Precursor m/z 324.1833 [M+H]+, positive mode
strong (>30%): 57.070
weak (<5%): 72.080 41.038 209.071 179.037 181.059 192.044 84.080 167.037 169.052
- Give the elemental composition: C17H26ClN3O
- PRECURSOR_FORMULA: C17H27ClN3O+
- Which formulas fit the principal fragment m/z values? 179.037 C9H8ClN2+, 72.080 C4H10N+, 57.070 C4H9+, 41.038 C3H5+
- Structurally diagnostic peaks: 57.070 = butyl cation
- IHD? 6
- Propose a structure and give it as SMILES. CCN1CCN(c2c(Cl)cccc2NC(=O)C(C)(C)C)CC1
- What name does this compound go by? N-[3-chloro-2-(4-ethylpiperazin-1-yl)phenyl]-2,2-dimethylpropanamide
- MS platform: Orbitrap ID-X
- CE: 60% (normalized)
